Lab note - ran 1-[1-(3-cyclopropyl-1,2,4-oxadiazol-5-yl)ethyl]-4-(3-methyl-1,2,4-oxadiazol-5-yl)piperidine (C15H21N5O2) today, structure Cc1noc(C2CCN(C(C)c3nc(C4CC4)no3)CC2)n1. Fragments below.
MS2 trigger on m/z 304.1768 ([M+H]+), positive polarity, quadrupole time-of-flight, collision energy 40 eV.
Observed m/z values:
            Mass    intensity [%]            label
--------------------------------------------------
         81.0697                4            C6H9+
         82.0647                5           C5H8N+
        108.0809                2          C7H10N+
        109.0904                3          C7H11N+
        110.0969               52          C7H12N+
        120.0807                7
        138.0918               71         C8H12NO+
        151.0877                4        C8H11N2O+
        153.1014                5        C8H13N2O+
        194.1292              100       C10H16N3O+
